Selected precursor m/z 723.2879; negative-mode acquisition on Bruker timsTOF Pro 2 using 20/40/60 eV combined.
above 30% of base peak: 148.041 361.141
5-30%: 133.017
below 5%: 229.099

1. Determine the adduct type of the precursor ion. [2M-H]-
2. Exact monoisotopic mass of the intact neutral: 362.1478
3. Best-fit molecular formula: C18H22N2O6
4. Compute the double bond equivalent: 9
5. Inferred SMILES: COc1cc(C#N)ccc1OCC(=O)N(CCC(=O)O)C1CCOCC1
